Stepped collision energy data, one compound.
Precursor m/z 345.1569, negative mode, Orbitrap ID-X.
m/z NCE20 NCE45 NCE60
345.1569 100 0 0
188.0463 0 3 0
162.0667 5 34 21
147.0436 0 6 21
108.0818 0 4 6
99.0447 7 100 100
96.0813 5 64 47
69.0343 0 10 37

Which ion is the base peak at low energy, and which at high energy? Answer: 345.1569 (C17H21N4O4-) and 99.0447 (C5H7O2-), respectively.
Question: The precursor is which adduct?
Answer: [M-H]-
Question: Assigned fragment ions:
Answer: 162.0667 C8H8N3O-, 147.0436 C7H5N3O-, 99.0447 C5H7O2-, 96.0813 C6H10N-, 69.0343 C4H5O-
Question: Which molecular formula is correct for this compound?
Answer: C17H22N4O4
Question: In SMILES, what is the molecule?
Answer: Cn1nc(-c2ccco2)cc1NC(=O)N1CCOC2(CCCOC2)C1
Question: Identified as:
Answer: N-[3-(furan-2-yl)-1-methyl-1H-pyrazol-5-yl]-1,8-dioxa-4-azaspiro[5.5]undecane-4-carboxamide
